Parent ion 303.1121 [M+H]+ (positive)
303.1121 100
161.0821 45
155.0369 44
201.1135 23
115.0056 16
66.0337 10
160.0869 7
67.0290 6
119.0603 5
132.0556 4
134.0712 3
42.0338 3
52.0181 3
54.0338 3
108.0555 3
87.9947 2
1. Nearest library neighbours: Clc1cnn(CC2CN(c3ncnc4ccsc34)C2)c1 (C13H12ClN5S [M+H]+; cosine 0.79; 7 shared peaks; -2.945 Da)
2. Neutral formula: C14H15ClN6
3. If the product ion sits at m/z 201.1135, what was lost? C3H3ClN2
4. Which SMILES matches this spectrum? Cc1cc(N2CC(Cn3cc(Cl)cn3)C2)n2nccc2n1
5. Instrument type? Orbitrap ID-X, MSn scans merged into one pseudo-MS2
6. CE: merged NCE 20/40/45/60
